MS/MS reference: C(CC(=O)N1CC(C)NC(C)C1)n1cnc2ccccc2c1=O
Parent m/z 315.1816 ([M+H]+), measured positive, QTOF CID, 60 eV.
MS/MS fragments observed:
98.0976 <12.4> "C6H12N+", 104.0505 <8.8>, 115.1240 <7.8> "C6H15N2+", 129.0454 <6.6> "C8H5N2+"
130.0297 <7.2> "C8H4NO+", 141.1030 <6.8> "C7H13N2O+", 147.0560 <100.0> "C8H7N2O+"
CCS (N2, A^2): 171.6
